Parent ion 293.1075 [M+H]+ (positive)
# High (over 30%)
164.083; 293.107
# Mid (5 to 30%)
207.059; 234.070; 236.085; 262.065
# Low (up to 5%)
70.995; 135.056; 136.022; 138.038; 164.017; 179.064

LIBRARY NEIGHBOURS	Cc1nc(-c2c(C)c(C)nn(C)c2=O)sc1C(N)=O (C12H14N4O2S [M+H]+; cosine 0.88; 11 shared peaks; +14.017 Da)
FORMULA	C13H16N4O2S
NEUTRAL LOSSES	CH5N (methylamine) to 262.065
GROUPS	amide, thiazole
SMILES	O=c1c(-c2nc(C)c(C(=O)NC)s2)c(C)c(C)nn1C
INSTRUMENT	Bruker timsTOF Pro 2
COLLISION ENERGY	stepped 20/40/60 eV
CCS	164.0
